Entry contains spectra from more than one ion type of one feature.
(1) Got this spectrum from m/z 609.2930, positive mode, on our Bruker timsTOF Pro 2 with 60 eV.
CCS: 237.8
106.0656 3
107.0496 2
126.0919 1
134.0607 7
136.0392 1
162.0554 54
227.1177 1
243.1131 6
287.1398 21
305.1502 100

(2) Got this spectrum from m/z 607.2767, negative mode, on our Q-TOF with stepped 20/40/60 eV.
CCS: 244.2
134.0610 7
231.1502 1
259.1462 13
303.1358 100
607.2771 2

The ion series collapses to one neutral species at 304.1429 from 609.2930 as [2M+H]+, 304.1420 from 607.2767 as [2M-H]-.
1. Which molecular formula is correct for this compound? C16H20N2O4
2. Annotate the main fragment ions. from the [2M+H]+ precursor, 305.1502 C16H21N2O4+, 287.1398 C16H19N2O3+, 243.1131 C14H15N2O2+, 162.0554 C9H8NO2+, 134.0607 C8H8NO+
3. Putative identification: 2-[1-(6-cyclopropyl-2-oxo-1,2-dihydropyridine-4-carbonyl)piperidin-4-yl]acetic acid
4. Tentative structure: O=C(O)CC1CCN(C(=O)c2cc(C3CC3)[nH]c(=O)c2)CC1
